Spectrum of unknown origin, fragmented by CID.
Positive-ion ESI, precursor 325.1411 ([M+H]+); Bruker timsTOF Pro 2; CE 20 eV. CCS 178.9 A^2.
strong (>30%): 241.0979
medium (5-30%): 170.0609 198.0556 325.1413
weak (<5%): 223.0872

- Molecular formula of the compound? C16H16N6O2
- Inferred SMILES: CC(NC(=O)c1cc(Oc2ccccc2)ccn1)c1nnnn1C
